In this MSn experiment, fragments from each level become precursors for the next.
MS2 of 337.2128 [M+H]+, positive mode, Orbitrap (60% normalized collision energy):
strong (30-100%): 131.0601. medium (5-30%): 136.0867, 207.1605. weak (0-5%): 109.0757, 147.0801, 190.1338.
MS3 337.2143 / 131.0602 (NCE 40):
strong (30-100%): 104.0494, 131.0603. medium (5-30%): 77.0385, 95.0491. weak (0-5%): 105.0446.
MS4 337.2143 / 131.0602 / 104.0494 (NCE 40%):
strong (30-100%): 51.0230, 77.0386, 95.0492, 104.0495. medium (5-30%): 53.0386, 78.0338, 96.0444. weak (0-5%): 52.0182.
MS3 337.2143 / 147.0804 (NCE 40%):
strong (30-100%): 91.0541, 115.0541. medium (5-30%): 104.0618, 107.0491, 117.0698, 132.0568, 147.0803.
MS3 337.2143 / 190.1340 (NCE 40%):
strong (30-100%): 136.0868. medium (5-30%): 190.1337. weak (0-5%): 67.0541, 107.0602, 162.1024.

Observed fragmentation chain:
C19H25N6+, minus C11H18N4 gives C8H7N2+, minus CHN gives C7H6N+
C19H25N6+, minus C8H9N3 gives C11H16N3+
So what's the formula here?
C19H24N6
In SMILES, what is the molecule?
c1(CC)cc(N2CCC(NCc3ccc4nc[nH]c4c3)CC2)ncn1
